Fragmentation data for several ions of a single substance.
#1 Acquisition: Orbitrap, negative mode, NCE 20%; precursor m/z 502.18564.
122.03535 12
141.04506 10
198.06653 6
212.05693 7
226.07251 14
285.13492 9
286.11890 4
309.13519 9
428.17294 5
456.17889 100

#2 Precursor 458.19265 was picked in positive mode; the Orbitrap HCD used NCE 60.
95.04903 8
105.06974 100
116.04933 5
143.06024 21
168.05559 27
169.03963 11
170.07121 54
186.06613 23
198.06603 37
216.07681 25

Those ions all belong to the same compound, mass 457.1874 from 502.18564 as [M+HCOO]-, 457.1854 from 458.19265 as [M+H]+.
Formula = C24H23N7O3
Fragments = from the [M+HCOO]- precursor, 456.17889 C24H22N7O3-
Smiles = O=C(Cn1cnc2c(nnn2-c2ccccc2)c1=O)NCc1ccccc1CN1CCCC1=O
